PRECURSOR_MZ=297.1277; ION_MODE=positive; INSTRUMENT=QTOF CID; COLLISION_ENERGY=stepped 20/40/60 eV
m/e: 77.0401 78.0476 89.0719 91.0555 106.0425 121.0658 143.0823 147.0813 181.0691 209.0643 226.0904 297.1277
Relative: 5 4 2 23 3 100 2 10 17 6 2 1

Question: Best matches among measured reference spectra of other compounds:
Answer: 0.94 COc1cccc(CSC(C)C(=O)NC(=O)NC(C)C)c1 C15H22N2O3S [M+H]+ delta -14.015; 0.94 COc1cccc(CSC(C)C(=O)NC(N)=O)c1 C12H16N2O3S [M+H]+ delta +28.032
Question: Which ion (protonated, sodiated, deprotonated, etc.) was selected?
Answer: [M+H]+
Question: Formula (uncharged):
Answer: C14H20N2O3S
Question: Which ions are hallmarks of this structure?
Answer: 91.0555 = benzyl/tropylium; 77.0401 = phenyl
Question: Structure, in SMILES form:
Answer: C(SC(C)C(=O)NC(=O)NCC)c1cccc(OC)c1
